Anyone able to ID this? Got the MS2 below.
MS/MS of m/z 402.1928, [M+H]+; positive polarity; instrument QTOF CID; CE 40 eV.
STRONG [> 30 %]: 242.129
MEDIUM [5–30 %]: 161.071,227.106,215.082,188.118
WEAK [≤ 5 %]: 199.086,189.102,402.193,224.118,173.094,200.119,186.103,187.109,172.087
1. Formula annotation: C23H23N5O2
2. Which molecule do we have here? N-[2-(dimethylamino)quinolin-6-yl]-3-(8-methyl-4-oxo-3,4-dihydroquinazolin-3-yl)propanamide
3. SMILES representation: Cc1cccc2c(=O)n(CCC(=O)Nc3ccc4nc(N(C)C)ccc4c3)cnc12
